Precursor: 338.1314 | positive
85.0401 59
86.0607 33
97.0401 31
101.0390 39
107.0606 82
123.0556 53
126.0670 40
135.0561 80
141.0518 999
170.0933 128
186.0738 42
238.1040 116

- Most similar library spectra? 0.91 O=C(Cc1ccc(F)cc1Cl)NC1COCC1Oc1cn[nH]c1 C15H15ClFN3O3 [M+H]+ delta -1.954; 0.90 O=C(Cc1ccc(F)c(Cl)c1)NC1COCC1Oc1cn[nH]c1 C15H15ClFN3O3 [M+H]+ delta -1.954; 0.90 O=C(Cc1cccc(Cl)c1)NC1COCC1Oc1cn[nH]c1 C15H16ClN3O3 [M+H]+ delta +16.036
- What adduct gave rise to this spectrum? [M+H]+
- Give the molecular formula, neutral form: C16H17F2N3O3
- Which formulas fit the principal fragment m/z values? 238.1040 C13H14F2NO+, 186.0738 C9H10F2NO+, 141.0518 C8H7F2+, 123.0556 C6H7N2O+, 107.0606 C6H7N2+, 101.0390 C8H5+, 86.0607 C4H8NO+, 85.0401 C3H5N2O+
- Substructures: amide; benzene ring; pyrazole; aryl fluoride
- Translate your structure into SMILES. Cc1cc(F)c(CC(=O)NC2COCC2Oc2cn[nH]c2)cc1F
- Instrument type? Bruker timsTOF Pro 2
- Collision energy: 40 eV
- Collision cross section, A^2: 171.5
